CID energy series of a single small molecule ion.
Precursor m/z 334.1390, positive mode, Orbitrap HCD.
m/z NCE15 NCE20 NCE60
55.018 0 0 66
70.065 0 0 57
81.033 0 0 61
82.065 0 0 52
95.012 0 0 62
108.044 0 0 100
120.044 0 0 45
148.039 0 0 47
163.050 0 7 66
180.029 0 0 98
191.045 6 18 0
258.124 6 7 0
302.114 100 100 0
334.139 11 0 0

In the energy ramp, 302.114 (C15H16N3O4+) starts as the base peak and 108.044 (C6H6NO+) ends as it.
adduct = [M+H]+
formula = C16H19N3O5
smiles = COC(=O)N1CCC(CNC(=O)c2cc(-c3ccco3)on2)CC1
